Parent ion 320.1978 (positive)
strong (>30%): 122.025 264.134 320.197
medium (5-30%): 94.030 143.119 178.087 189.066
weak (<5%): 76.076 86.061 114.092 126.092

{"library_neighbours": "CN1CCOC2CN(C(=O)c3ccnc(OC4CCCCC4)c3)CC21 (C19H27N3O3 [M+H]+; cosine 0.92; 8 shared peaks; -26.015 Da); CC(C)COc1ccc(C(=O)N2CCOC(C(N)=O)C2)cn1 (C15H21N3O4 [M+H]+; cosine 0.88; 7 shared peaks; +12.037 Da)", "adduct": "[M+H]+", "formula": "C17H25N3O3", "smiles": "CC(C)COc1ncccc1C(=O)N1CC2OCCN(C)C2C1", "instrument": "Bruker timsTOF Pro 2", "collision_energy": "20/40/60 eV combined", "ccs": "182.0"}
